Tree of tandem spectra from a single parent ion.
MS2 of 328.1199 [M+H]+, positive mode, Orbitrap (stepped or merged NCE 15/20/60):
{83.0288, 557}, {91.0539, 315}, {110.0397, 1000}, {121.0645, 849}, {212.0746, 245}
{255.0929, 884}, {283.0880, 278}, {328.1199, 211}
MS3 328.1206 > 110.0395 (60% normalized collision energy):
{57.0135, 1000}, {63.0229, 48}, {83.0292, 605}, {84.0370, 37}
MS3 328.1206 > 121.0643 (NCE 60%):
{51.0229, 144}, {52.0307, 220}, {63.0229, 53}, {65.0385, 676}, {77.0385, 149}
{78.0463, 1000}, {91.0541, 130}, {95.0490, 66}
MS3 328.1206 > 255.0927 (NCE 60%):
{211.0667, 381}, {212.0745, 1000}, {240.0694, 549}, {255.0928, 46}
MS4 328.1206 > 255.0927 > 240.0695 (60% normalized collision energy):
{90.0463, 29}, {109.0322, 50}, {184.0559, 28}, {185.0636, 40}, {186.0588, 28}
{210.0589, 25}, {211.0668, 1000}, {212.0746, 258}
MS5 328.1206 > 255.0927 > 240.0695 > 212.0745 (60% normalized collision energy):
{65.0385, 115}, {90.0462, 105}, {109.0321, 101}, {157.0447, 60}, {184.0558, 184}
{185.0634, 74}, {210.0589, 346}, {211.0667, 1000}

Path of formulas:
C16H15FN5O2+ -(C8H6FN5O)-> C8H9O+
Q: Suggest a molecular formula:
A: C16H14FN5O2
Q: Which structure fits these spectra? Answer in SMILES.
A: COc1cccc(CNC(=O)c2nnn(-c3ccc(F)cc3)n2)c1
